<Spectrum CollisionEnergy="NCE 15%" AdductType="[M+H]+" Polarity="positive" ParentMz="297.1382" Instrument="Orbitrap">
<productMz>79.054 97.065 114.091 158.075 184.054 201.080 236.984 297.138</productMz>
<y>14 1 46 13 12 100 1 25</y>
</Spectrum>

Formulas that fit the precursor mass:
C13H20N4O2S (+0.8 ppm), C11H22FN2O4P (+2.7 ppm), C8H21ClN8S (+3.7 ppm), C10H18F6N2O (-4.8 ppm); 14 CHNOPSFCl formulas within 5 ppm
State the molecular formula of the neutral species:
C13H20N4O2S
Ring/double-bond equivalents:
6
SMILES:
CC(C)(C)c1nsc(NC(=O)NC2C=CC(CO)C2)n1
